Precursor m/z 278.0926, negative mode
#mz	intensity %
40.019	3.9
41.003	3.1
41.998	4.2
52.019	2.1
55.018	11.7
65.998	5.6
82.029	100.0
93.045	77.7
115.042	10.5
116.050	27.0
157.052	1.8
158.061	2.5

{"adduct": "[M-H]-", "formula": "C16H13N3O2", "precursor_ion": "C16H12N3O2-", "diagnostic_ions": "41.998 = cyanate", "rdbe": "12", "groups": "amide; benzene ring; pyridine", "smiles": "c1(C)onc(-c2ccccc2)c1C(=O)Nc1ccncc1", "instrument": "Orbitrap ID-X", "collision_energy": "NCE 60"}
